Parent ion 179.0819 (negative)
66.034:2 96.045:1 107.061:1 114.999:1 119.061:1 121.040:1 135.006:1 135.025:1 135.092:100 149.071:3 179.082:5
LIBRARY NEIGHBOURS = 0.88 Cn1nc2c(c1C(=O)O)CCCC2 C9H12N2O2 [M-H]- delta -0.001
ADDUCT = [M-H]-
NEUTRAL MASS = 180.0899
CANDIDATE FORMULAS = C4H13ClN6 (+0.9 ppm), C9H12N2O2 (-3.9 ppm)
FORMULA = C9H12N2O2
SMILES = O=C(O)Cc1n[nH]c2c1CCCC2
NAME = 2-(4,5,6,7-tetrahydro-1H-indazol-3-yl)acetic acid
INSTRUMENT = Orbitrap ID-X
COLLISION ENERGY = 20% (normalized)
